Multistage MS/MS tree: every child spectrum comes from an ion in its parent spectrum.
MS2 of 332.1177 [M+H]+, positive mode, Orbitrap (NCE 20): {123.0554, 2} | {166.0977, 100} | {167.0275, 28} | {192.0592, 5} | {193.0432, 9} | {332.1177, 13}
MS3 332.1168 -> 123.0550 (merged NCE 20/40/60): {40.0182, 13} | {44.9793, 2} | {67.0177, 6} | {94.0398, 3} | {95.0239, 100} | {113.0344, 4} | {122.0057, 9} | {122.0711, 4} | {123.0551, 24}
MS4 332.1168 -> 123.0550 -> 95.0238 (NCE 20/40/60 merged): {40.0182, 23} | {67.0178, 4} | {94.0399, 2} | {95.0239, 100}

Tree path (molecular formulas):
C15H18N5O2S+ -(C9H11N3OS)-> C6H7N2O+ -(C2H4)-> C4H3N2O+
{"formula": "C15H17N5O2S", "smiles": "c1cnn(CC)c1C(=O)NCCn1c(C)nc2sccc2c1=O"}
